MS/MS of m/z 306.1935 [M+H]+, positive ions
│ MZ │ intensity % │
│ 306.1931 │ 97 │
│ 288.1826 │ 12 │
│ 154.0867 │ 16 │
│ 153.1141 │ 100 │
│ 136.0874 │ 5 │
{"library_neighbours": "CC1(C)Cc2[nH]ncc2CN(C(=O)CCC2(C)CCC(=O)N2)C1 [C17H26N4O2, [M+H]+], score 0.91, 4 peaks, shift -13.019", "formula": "C15H23N5O2", "smiles": "Cc1nnc(CNC(=O)CC2CCCCNC2=O)n1C1CC1", "instrument": "Bruker timsTOF Pro 2", "collision_energy": "20 eV", "ccs": "171.4"}
